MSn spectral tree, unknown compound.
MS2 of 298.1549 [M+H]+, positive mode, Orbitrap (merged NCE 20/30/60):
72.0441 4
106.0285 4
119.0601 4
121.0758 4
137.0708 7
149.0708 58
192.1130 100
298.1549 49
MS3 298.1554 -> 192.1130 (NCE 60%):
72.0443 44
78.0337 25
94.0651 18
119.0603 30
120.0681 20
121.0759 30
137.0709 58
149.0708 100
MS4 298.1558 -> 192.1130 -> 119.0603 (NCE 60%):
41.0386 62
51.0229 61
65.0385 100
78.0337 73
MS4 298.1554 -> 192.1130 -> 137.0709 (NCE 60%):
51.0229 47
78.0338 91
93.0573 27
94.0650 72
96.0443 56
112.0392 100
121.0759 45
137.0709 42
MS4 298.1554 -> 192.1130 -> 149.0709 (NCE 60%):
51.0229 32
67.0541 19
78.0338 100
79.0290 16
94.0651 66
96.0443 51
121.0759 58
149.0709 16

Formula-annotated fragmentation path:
C17H20N3O2+ -(C7H6O)-> C10H14N3O+ -(C3H7NO)-> C7H7N2+
C17H20N3O2+ -(C7H6O)-> C10H14N3O+ -(C3H5N)-> C7H9N2O+
C17H20N3O2+ -(C7H6O)-> C10H14N3O+ -(C2H5N)-> C8H9N2O+
{"formula": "C17H19N3O2", "smiles": "CN(C)C(=O)c1ccc(N2CCOc3ccccc3C2)nc1"}
